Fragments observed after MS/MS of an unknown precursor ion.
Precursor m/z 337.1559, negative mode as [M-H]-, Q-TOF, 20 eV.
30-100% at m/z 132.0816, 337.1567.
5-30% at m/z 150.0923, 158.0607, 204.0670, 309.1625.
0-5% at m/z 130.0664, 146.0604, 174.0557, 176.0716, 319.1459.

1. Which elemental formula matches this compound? C20H22N2O3
2. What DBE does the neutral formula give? 11
3. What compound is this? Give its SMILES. O=C(Nc1ccc2c(c1)CCC2)C(=O)N(CCO)Cc1ccccc1
